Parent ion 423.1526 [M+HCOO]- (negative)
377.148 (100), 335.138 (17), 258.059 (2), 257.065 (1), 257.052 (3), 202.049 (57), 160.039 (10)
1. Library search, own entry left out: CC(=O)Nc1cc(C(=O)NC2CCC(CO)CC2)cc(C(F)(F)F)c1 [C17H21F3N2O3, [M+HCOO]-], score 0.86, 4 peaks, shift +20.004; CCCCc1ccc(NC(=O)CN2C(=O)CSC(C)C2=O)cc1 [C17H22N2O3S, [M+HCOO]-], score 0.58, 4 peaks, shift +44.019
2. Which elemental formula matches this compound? C20H21F3N2O2
3. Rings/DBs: 10
4. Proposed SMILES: CC(=O)Nc1cc(C(=O)NCC(C)(C)c2ccccc2)cc(C(F)(F)F)c1
5. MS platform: Bruker timsTOF Pro 2
6. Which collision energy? 40 eV
7. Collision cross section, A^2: 200.0
